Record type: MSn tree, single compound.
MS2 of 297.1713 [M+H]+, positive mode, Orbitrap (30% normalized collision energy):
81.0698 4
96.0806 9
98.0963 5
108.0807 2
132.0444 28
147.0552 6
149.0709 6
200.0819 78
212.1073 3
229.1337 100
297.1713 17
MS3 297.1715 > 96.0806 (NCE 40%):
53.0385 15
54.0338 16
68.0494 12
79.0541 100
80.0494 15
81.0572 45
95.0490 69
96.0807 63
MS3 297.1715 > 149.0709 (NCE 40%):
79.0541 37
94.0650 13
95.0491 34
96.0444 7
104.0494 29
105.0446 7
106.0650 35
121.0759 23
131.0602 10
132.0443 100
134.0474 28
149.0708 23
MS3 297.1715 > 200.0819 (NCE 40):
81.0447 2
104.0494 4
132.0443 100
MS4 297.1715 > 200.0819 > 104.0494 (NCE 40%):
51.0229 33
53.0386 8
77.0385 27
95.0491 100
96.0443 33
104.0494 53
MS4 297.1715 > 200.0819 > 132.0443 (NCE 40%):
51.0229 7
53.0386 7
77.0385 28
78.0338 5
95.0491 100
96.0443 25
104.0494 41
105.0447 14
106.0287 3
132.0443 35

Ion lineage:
C17H21N4O+ -(C11H11N3O)-> C6H10N+
C17H21N4O+ -(C9H12N2)-> C8H9N2O+
C17H21N4O+ -(C6H11N)-> C11H10N3O+ -(C4H4N2O)-> C7H6N+
C17H21N4O+ -(C6H11N)-> C11H10N3O+ -(C3H4N2)-> C8H6NO+
Anyone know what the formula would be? C17H20N4O. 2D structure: O=C(Nc1cccc(Cn2ccnc2)c1)N1C2CCC1CC2.
